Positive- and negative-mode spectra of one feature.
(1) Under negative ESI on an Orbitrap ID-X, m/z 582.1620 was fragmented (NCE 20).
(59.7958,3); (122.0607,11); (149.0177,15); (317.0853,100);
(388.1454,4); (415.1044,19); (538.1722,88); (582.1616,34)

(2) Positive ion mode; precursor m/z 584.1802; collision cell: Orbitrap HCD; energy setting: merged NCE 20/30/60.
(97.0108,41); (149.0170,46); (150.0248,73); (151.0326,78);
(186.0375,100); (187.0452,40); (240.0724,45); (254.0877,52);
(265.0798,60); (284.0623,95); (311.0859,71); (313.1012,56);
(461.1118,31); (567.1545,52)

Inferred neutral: 583.1693 from 582.1620 as [M-H]-, 583.1729 from 584.1802 as [M+H]+
- Which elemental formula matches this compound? C31H29N5O3S2
- Can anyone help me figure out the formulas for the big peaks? from the [M-H]- precursor, 538.1722 C30H28N5OS2-, 415.1044 C23H19N4S2-, 149.0177 C7H5N2S-, 122.0607 C7H8NO-
- Superclass/class: Benzenoids / Tetralins
- Give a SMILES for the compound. NCc1ccc(OCCCc2sc(-c3ccc4c(c3)C(=NNc3nc5ccccc5s3)CCC4)nc2C(=O)O)cc1
